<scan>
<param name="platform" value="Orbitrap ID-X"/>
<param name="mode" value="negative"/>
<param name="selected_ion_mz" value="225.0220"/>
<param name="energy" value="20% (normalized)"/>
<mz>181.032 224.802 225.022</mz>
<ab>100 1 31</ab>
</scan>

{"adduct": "[M-H]-", "candidate_formulas": "C5H11ClN4O2S (+0.7 ppm), C11H3FN4O (+0.8 ppm), C10H10O4S (-3.1 ppm), C8H4F2N4O2 (-4.2 ppm); 8 CHNOPSFCl formulas within 5 ppm", "formula": "C10H10O4S", "smiles": "C(=O)(O)c1ccc2c(c1)CCCS2(=O)=O"}
